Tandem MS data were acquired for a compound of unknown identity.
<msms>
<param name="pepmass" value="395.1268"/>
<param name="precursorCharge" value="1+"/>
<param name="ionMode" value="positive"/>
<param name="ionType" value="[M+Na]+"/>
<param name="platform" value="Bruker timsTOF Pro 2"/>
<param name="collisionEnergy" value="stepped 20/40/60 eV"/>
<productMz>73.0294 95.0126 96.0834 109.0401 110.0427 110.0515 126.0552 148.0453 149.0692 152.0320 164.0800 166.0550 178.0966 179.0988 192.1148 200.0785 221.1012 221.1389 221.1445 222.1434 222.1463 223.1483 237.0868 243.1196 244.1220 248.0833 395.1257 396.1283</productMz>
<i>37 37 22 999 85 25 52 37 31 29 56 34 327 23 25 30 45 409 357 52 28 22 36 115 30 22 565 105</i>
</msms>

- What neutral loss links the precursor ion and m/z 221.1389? C6H3N2NaOS
- Assigned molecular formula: C17H20N6O2S
- How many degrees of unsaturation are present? 11
- Which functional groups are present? amide, tertiary amine, piperidine, thiophene, pyrazole
- Structure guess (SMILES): Cn1cc(C(=O)NC2CCN(Cc3nc(-c4ccsc4)no3)CC2)cn1
